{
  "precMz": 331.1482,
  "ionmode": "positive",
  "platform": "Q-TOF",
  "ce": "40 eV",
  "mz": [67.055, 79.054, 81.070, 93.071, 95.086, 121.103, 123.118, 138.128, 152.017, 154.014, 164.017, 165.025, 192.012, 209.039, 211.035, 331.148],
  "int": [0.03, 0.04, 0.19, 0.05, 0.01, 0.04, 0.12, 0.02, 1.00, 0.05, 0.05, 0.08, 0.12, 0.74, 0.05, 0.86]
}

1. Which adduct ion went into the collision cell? [M+H]+
2. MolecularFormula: C18H22N2O2S
3. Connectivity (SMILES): CC(NC(=O)Cn1ccc(=O)c2sccc21)C1CC2CCC1C2
